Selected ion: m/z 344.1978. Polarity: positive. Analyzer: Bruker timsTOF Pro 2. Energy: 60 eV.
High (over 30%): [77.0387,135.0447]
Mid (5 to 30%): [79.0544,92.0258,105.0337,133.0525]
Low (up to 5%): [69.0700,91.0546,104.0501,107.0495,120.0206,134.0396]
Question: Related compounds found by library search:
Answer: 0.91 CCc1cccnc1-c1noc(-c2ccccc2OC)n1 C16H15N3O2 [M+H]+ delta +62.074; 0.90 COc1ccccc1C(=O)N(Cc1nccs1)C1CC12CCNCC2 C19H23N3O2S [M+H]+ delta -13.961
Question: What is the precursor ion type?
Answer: [M+H]+
Question: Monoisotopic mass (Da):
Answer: 343.1896
Question: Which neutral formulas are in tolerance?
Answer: C19H25N3O3 (+2.7 ppm), C9H23F2N9O3 (+3.9 ppm), C14H23F2N7O (-7.8 ppm), C12H30N3O6P (+9.6 ppm); 40 CHNOPSFCl formulas within 10 ppm
Question: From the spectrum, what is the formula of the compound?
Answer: C19H25N3O3
Question: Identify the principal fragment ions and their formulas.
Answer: 120.0206 C5H2N3O+; 105.0337 C7H5O+; 92.0258 C4H2N3+; 91.0546 C7H7+; 79.0544 C6H7+; 77.0387 C6H5+; 69.0700 C5H9+
Question: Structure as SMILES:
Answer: c1ccc(-c2nnc(CC(=O)NC3CC(C)CC(C)C3)o2)c(OC)c1
Question: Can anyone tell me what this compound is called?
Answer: N-(3,5-dimethylcyclohexyl)-2-[5-(2-methoxyphenyl)-1,3,4-oxadiazol-2-yl]acetamide
